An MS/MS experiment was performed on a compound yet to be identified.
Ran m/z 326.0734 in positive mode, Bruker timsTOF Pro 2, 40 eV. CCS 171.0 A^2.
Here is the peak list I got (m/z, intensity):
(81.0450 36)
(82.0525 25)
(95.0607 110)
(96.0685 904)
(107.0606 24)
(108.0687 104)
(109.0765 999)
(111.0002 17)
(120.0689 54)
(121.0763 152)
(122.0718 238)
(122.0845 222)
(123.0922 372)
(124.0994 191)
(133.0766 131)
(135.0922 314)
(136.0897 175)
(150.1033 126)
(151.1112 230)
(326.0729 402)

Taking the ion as [M+H]+, the neutral mass is 326.0734 - 1.0073 = 325.0661 Da.
82 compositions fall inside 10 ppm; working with C14H16ClN3O2S (+2.9 ppm; RDBE 8).
Key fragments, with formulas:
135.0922 C8H11N2+, loss of C6H6ClNO2S
133.0766 C8H9N2+, loss of C6H8ClNO2S
124.0994 C7H12N2+, loss of C7H5ClNO2S
123.0922 C7H11N2+, loss of C7H6ClNO2S
122.0845 C7H10N2+, loss of C7H7ClNO2S
122.0718 C6H8N3+, loss of C8H9ClO2S
121.0763 C7H9N2+, loss of C7H8ClNO2S
109.0765 C6H9N2+, loss of C8H8ClNO2S
96.0685 C5H8N2+, loss of C9H9ClNO2S
Parts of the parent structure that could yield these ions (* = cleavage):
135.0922 *C1CCc2nc(C)cn2C1
133.0766 *C1CCc2nc(C)cn2C1
124.0994 *CCc1nc(C)cn1C*
123.0922 *CCc1nc(C)cn1C*
Structure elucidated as Cc1cn2c(n1)CCC(NS(=O)(=O)c1ccccc1Cl)C2; its formula is C14H16ClN3O2S.
